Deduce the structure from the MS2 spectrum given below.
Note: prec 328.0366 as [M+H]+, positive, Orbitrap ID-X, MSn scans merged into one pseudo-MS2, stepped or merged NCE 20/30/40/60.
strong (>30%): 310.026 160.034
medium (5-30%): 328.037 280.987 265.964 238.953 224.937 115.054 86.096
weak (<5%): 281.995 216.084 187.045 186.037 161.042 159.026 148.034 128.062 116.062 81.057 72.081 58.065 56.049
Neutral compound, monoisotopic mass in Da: 327.0292. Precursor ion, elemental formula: C14H19BrNOS+. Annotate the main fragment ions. 310.026 C14H17BrNS+; 280.987 C12H12BrNS+; 265.964 C11H9BrNS+; 238.953 C10H8BrS+; 224.937 C9H6BrS+; 160.034 C10H8S+; 86.096 C5H12N+; 56.049 C3H6N+. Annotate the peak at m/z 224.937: C9H6BrS+. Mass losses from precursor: H2O (water) to 310.026. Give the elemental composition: C14H18BrNOS. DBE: 6. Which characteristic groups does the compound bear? alcohol; tertiary amine; benzene ring; thiophene; aryl bromide. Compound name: 1-(5-bromo-1-benzothien-2-yl)-2-(diethylamino)ethanol. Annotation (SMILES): c1cc(Br)cc2cc(C(O)CN(CC)CC)sc12.
